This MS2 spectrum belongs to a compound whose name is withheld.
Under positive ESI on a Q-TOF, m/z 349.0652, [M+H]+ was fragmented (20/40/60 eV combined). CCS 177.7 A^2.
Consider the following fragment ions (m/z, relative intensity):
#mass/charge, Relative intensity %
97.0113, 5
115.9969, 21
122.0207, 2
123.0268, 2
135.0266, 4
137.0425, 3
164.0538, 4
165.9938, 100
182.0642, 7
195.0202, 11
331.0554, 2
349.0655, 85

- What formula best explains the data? C14H15F3N2OS2
- Annotated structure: OCC1CN(Cc2cnc(C(F)(F)F)s2)CC1c1ccsc1
